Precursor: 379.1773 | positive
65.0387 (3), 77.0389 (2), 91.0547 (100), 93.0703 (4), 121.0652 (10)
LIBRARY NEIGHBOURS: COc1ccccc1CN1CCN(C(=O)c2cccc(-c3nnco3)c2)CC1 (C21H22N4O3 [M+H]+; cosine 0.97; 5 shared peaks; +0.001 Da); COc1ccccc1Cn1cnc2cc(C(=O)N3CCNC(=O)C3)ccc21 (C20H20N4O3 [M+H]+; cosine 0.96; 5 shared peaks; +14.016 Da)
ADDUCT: [M+H]+
NEUTRAL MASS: 378.1692
FORMULA: C21H22N4O3
DIAGNOSTIC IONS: 91.0547 = benzyl/tropylium; 77.0389 = phenyl
SMILES: COc1ccccc1Cn1cnc2cc(C(=O)N3CC(C)(C(N)=O)C3)ccc21
INSTRUMENT: Bruker timsTOF Pro 2
COLLISION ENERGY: 60 eV
CCS: 200.7
